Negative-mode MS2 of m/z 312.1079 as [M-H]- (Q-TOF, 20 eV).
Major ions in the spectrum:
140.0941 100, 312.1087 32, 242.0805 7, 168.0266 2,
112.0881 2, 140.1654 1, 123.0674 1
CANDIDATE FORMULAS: C13H14F3N5O (+0.4 ppm), C9H16N9O2P (-4.1 ppm), C13H20ClN5S (+7.6 ppm); 39 CHNOPSFCl formulas within 10 ppm
FORMULA: C13H14F3N5O
SMILES: n1nn[nH]c1C(CCC)NC(=O)Cc1cc(F)c(F)cc1F
